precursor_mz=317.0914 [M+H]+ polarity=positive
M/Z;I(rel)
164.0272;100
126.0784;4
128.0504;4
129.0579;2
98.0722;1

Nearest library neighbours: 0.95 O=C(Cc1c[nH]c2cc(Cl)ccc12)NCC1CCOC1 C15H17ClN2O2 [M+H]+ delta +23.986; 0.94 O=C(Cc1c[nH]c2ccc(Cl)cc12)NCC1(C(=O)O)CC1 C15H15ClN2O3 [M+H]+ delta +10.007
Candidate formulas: C14H13ClN6O (+0.6 ppm), C11H14ClFN6O2 (-3.0 ppm), C12H17N2O6P (+5.4 ppm); 68 CHNOPSFCl formulas within 10 ppm
Composition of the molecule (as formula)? C14H13ClN6O
Report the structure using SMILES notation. O=C(Cc1c[nH]c2cc(Cl)ccc12)NC1(c2nnn[nH]2)CC1
Any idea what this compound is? 2-(6-chloro-1H-indol-3-yl)-N-[1-(1H-1,2,3,4-tetrazol-5-yl)cyclopropyl]acetamide
Which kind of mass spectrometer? Bruker timsTOF Pro 2
Collision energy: 40 eV
Collision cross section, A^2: 173.0
